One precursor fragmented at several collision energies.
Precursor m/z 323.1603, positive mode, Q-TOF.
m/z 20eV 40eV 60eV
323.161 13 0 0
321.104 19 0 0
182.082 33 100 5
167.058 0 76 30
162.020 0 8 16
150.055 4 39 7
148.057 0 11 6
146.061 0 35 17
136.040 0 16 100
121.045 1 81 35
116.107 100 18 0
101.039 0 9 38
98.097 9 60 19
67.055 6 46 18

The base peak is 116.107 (C6H14NO+) when the collision energy is low and 136.040 (C7H6NO2+) when it is high.
ADDUCT	[M+H]+
FORMULA	C16H22N2O5
SMILES	O(C)c1cc(C(=O)OC)ccc1NC(=O)N(C)C1(CO)CCC1
